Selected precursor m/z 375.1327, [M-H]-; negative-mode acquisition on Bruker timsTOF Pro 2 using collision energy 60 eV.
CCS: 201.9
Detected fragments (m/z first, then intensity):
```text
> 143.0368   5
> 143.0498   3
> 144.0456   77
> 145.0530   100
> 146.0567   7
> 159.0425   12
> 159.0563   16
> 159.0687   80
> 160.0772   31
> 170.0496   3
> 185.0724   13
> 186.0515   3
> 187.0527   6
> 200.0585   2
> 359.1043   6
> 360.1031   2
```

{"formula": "C20H19F3N2O2", "smiles": "Cc1cc(C(F)(F)F)ccc1CNC(=O)c1ccc2c(c1)NC(=O)C2(C)C"}
